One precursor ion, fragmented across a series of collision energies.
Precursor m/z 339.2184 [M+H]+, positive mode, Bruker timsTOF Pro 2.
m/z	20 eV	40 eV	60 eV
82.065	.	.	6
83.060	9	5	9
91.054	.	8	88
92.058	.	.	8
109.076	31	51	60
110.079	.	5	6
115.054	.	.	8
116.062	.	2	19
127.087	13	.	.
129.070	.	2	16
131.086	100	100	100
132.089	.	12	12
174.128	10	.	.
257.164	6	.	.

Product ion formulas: 174.128 C12H16N+, 131.086 C10H11+, 129.070 C10H9+, 127.087 C6H11N2O+, 116.062 C9H8+, 109.076 C6H9N2+, 91.054 C7H7+
Molecular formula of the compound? C20H26N4O
Best-matching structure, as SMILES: CC(NC(=O)N(C1CC1)C1CCCc2ccccc21)c1cnn(C)c1
